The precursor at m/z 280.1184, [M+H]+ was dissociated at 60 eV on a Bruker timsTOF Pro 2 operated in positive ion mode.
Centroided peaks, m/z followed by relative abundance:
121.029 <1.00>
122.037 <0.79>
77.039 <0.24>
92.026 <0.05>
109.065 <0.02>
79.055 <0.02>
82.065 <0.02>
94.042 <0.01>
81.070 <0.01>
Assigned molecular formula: C14H17NO5. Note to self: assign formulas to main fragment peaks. 122.037 C7H6O2+, 121.029 C7H5O2+, 77.039 C6H5+. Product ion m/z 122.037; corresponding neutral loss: C7H12NO3. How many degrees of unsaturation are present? 7. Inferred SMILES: COc1ccccc1OCC(=O)NC1(C(=O)O)CCC1.
